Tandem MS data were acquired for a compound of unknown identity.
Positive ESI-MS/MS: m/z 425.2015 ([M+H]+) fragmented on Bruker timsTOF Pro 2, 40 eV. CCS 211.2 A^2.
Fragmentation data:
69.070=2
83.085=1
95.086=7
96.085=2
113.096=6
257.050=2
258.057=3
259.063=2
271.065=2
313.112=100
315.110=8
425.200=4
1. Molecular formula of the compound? C23H28N4O2S
2. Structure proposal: CC(Sc1nc2nn(-c3ccccc3)c(=O)c-2c2n1CCCCC2)C1CCOCC1
